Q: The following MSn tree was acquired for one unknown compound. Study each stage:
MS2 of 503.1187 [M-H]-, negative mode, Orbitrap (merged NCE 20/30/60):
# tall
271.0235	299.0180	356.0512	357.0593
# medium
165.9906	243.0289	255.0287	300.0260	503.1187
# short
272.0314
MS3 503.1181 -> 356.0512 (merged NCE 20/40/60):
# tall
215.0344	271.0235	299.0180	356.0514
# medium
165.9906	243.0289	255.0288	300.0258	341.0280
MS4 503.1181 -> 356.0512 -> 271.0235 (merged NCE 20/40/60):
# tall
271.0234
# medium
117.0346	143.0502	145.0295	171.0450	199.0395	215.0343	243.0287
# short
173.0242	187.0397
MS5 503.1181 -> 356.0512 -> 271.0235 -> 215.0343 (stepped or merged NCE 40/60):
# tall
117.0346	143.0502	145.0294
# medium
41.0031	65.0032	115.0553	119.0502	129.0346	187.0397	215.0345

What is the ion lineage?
C24H23O12- -(C6H11O4)-> C18H12O8- -(C4H5O2)-> C14H7O6- -(C2O2)-> C12H7O4-
FORMULA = C24H24O12
SMILES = C(C)(=O)Oc1c(OC)cc(O)c2c(=O)c(OC3OC(C)C(O)C(O)C3O)c(-c3ccc(O)cc3)oc12
